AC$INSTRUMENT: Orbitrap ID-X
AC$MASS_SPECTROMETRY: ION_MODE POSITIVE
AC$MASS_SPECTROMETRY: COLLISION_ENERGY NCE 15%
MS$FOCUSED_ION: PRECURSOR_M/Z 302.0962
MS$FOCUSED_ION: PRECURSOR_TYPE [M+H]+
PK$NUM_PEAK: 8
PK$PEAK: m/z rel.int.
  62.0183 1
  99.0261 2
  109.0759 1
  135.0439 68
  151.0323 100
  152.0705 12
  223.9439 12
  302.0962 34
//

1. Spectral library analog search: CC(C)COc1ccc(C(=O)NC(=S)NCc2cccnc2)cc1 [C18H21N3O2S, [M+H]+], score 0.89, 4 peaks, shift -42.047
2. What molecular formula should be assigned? C15H15N3O2S
3. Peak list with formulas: 152.0705 C8H10NO2+, 151.0323 C7H7N2S+, 135.0439 C8H7O2+
4. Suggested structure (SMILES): COc1ccc(C(=O)NC(=S)Nc2ncccc2C)cc1
